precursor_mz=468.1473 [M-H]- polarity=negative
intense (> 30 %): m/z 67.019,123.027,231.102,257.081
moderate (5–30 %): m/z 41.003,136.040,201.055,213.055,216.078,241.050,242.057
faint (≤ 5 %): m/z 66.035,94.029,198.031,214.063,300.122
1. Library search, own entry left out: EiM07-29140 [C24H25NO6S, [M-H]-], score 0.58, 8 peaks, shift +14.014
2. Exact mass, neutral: 469.1559
3. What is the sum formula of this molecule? C25H27NO6S
4. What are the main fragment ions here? 257.081 C15H13O4-, 231.102 C14H15O3-, 123.027 C7H7S-
5. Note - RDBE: 13
6. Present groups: carboxylic acid, amide, methoxy, thioether, benzene ring
7. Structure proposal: COc1ccc2c(C)c(CCC(=O)NC(CSCc3ccccc3)C(=O)O)c(=O)oc2c1C
8. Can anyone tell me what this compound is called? EiM07-20368
9. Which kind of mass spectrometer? Orbitrap ID-X, MSn scans merged into one pseudo-MS2
10. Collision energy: merged NCE 20/30/40/60
